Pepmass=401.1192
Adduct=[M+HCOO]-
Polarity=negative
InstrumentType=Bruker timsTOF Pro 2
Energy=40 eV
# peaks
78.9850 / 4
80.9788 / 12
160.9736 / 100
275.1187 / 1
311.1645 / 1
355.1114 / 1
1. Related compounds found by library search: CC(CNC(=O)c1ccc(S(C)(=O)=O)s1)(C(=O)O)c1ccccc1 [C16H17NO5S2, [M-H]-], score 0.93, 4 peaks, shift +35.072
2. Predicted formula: C16H24N2O3S2
3. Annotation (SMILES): O=C(NCc1ccc(S(C)(=O)=O)s1)N1CCC(C2CCCC2)C1
4. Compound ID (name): 3-cyclopentyl-N-[(5-methanesulfonylthiophen-2-yl)methyl]pyrrolidine-1-carboxamide
